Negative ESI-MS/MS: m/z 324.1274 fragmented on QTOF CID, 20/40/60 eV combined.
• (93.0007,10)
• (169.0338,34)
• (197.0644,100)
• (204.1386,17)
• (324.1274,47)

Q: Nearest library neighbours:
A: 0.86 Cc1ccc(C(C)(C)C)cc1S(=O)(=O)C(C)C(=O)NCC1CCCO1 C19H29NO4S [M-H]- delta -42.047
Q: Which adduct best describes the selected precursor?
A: [M-H]-
Q: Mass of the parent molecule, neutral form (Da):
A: 325.1348
Q: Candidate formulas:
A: C16H23NO4S (-0.3 ppm), C17H16FN5O (+2.4 ppm), C15H26Cl2FNO (-8.8 ppm); 37 CHNOPSFCl formulas within 10 ppm
Q: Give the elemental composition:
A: C16H23NO4S
Q: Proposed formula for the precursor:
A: C16H22NO4S-
Q: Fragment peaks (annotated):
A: 197.0644 C10H13O2S-; 169.0338 C8H9O2S-; 93.0007 C2H5O2S-
Q: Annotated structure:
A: Cc1ccc(S(=O)(=O)C(C)C(=O)NCC2CCCO2)cc1C
